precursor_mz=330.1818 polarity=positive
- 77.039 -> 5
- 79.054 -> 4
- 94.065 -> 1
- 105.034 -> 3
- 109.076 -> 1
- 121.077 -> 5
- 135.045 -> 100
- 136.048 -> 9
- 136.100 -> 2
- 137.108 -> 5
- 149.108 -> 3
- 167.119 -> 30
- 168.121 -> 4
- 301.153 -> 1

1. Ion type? [M+H]+
2. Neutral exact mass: 329.1739
3. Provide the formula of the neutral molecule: C18H23N3O3
4. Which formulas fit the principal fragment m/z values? 167.119 C9H15N2O+, 135.045 C8H7O2+, 77.039 C6H5+
5. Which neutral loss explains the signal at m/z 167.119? C9H9NO2
6. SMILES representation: CCn1nccc1C1OCCC1CNCc1cccc2c1OCO2
7. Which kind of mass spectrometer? Bruker timsTOF Pro 2
8. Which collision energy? 40 eV
9. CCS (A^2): 174.1
